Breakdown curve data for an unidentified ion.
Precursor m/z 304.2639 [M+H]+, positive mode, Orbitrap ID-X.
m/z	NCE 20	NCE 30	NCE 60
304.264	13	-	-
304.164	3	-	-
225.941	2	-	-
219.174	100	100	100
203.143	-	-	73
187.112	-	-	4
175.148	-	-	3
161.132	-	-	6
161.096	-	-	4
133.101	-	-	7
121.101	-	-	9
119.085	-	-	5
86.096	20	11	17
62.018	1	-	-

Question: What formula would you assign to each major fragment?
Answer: 219.174 C15H23O+; 203.143 C14H19O+; 86.096 C5H12N+
Question: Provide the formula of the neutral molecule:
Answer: C20H33NO
Question: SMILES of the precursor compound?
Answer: CC(C)(C)c1cc(CN2CCCCC2)cc(C(C)(C)C)c1O
